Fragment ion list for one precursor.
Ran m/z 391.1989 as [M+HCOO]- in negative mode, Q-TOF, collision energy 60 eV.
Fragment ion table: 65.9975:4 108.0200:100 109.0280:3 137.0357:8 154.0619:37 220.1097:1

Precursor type [M+HCOO]-; M(neutral) = 391.1989 - 44.9982 = 346.2007 Da.
Accurate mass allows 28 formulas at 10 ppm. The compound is C18H26N4O3 (+0.6 ppm, 8 rings plus double bonds).
Formulas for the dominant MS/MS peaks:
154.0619 C6H8N3O2-, loss of C13H19NO3
137.0357 C6H5N2O2-, loss of C13H22N2O3
108.0200 C4H2N3O-, loss of C15H25NO4
65.9975 C3NO-, loss of C16H27N3O4
Here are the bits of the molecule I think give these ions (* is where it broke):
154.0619 *n1[nH]cc(C(=O)OCC)c1=N
108.0200 *C(=O)c1c[nH]n(*)c1=N
The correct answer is ethyl 2-[1-(cyclohex-3-ene-1-carbonyl)piperidin-4-yl]-3-imino-2,3-dihydro-1H-pyrazole-4-carboxylate, C18H26N4O3, SMILES [nH]1cc(C(=O)OCC)c(=N)n1C1CCN(C(=O)C2CC=CCC2)CC1.
